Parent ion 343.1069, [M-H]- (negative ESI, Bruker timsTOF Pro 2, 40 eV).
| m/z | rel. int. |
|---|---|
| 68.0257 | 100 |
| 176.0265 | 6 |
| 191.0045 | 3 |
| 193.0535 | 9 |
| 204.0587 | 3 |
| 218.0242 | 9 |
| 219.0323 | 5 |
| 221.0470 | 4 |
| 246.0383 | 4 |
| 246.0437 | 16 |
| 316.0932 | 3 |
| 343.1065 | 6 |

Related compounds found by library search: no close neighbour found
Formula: C16H17ClN6O
Annotation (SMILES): CCc1c(NC(=O)C(C)n2cncn2)cnn1-c1cccc(Cl)c1
Compound: N-[1-(3-chlorophenyl)-5-ethyl-1H-pyrazol-4-yl]-2-(1H-1,2,4-triazol-1-yl)propanamide
